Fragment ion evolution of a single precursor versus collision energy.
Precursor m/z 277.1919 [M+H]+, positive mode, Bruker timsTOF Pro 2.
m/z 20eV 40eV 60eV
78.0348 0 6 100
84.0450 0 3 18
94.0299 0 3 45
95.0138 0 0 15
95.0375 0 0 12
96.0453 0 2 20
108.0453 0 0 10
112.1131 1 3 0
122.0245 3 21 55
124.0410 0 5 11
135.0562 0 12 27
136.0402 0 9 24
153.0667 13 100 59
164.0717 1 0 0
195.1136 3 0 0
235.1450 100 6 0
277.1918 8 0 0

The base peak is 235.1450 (C13H19N2O2+) when the collision energy is low and 78.0348 (C5H4N+) when it is high.
- Elemental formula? C16H24N2O2
- Top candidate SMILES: CC(C)Oc1ccc(C(=O)N(C)C(C)C2(C)CC2)cn1
- Annotated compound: N-methyl-N-[1-(1-methylcyclopropyl)ethyl]-6-(propan-2-yloxy)pyridine-3-carboxamide
